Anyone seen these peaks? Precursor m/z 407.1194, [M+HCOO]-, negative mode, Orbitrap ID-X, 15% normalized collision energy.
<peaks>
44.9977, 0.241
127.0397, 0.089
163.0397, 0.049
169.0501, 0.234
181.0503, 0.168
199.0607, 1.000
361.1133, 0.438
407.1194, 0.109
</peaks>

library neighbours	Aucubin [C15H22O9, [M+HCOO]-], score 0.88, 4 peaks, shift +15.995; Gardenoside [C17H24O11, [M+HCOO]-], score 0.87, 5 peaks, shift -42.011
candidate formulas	C17H19FN4O2S (-0.2 ppm), C15H22O10 (-0.3 ppm), C16H26O5S2 (-2.7 ppm), C15H26Cl2F2O3 (-4.2 ppm); 51 CHNOPSFCl formulas within 5 ppm
formula	C15H22O10
fragments	361.1133 C15H21O10-; 199.0607 C9H11O5-; 181.0503 C9H9O4-; 169.0501 C8H9O4-; 44.9977 CHO2-
rdbe	5
class	Organooxygen compounds / Carbohydrates and carbohydrate conjugates
np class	Terpenoids; Monoterpenoids
name	Catalpol
smiles	OCC1OC(OC2OC=CC3C(O)C4OC4(CO)C23)C(O)C(O)C1O
reported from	Rehmannia glutinosa, Argylia radiata, Veronica austriaca, among others
